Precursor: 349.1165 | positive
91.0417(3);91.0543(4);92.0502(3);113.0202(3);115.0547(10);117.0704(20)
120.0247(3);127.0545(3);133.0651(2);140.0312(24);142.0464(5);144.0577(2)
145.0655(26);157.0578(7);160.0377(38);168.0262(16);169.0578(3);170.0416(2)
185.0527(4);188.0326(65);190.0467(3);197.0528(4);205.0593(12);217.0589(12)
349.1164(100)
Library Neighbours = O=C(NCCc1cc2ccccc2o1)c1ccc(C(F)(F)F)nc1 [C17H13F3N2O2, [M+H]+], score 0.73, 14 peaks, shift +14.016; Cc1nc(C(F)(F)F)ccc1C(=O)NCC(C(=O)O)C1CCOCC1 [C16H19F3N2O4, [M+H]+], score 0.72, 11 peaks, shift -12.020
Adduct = [M+H]+
Neutral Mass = 348.1086
Candidate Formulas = C13H21N2O7P (+1.7 ppm), C18H15F3N2O2 (+1.9 ppm), C8H13F5N8O2 (+3.0 ppm), C15H22ClFN2O2S (+5.1 ppm), C12H18ClFN6O3 (-5.9 ppm); 98 CHNOPSFCl formulas within 10 ppm
Formula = C18H15F3N2O2
Precursor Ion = C18H16F3N2O2+
Fragments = 188.0326 C8H5F3NO+; 160.0377 C7H5F3N+; 140.0312 C7H4F2N+
Smiles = Cc1nc(C(F)(F)F)ccc1C(=O)NCCc1cc2ccccc2o1
Instrument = Bruker timsTOF Pro 2
Collision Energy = 20/40/60 eV combined
Ccs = 173.2
